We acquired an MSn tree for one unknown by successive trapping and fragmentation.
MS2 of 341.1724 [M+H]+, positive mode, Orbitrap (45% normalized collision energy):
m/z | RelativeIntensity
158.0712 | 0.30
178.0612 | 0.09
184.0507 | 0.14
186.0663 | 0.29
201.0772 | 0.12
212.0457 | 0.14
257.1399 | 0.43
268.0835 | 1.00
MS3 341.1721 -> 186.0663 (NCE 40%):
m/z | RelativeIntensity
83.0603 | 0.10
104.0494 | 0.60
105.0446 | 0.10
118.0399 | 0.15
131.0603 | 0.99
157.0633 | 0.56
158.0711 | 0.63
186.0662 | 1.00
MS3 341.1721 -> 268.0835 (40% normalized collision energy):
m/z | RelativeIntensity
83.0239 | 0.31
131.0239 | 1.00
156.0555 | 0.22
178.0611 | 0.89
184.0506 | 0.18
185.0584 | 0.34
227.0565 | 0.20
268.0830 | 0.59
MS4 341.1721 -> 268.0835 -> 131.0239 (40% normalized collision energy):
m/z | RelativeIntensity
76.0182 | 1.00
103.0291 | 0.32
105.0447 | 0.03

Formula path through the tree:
C17H21N6O2+ -(C7H13N3O)-> C10H8N3O+
C17H21N6O2+ -(C4H11N)-> C13H10N5O2+ -(C6H7N3O)-> C7H3N2O+
MolecularFormula:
C17H20N6O2
In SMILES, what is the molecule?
CCCCNC(=O)c1cnn(-c2cc(-c3nc(C)no3)ccn2)c1C
Which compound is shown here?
N-BUTYL-5-METHYL-1-[4-(3-METHYL-1,2,4-OXADIAZOL-5-YL)PYRIDIN-2-YL]-1H-PYRAZOLE-4-CARBOXAMIDE
